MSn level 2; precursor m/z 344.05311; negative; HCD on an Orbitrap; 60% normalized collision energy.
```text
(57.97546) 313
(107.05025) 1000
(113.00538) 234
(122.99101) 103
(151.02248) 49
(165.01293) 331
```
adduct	[M-H]-
neutral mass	345.0606
formula	C16H15N3O2S2
smiles	Cc1ccc(OCc2nnc(NC(=O)Cc3cccs3)s2)cc1
